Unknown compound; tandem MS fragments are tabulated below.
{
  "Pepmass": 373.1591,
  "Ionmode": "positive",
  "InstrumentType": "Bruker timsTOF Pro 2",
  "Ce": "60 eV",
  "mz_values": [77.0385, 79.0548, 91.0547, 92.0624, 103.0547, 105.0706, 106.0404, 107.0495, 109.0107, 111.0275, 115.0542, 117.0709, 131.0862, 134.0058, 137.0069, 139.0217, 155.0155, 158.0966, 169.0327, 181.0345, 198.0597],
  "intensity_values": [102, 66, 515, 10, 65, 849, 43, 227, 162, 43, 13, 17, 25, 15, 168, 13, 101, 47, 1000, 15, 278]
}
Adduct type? [M+H]+. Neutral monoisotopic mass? 372.1508. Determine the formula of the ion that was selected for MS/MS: C20H25N2O3S+. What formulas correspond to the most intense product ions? 169.0327 C8H9O2S+, 105.0706 C8H9+, 91.0547 C7H7+. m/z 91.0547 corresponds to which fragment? C7H7+. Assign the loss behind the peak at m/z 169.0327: C12H16N2O. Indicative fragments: 91.0547 = benzyl/tropylium; 77.0385 = phenyl. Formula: C20H24N2O3S. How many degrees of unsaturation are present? 10. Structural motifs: urea; benzene ring. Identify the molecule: N-[1-(2-methylphenyl)propan-2-yl]-1,1-dioxo-2,3,4,5-tetrahydro-1lambda6,4-benzothiazepine-4-carboxamide. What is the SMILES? c1cccc2c1CN(C(=O)NC(C)Cc1ccccc1C)CCS2(=O)=O.
